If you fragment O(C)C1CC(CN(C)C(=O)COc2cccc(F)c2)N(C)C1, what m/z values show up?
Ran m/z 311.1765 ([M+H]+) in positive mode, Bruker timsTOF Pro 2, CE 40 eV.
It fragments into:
> 30 % | 96.0816 [C6H10N+] 128.1078 [C7H14NO+]
5–30 % | 80.0502 81.0579 [C5H7N+] 82.0658 [C5H8N+] 94.0659 114.0924 [C6H12NO+] 125.0406 [C7H6FO+]
≤ 5 % | 79.0547 [C6H7+] 85.0655 [C5H9O+] 97.0455 [C6H6F+] 100.0763 [C5H10NO+]
CCS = 169.8
